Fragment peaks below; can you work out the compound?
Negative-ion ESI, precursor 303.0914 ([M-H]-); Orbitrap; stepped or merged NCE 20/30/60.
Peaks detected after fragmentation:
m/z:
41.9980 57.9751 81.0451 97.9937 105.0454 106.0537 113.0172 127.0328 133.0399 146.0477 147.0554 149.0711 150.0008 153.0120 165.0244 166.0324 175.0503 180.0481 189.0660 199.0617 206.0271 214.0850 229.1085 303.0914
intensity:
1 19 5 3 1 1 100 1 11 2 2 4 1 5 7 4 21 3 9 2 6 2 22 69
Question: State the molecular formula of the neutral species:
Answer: C14H16N4O2S
Question: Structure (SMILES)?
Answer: c1cnc(SCC(=O)Nc2ccc(NC(C)=O)cc2)n1C
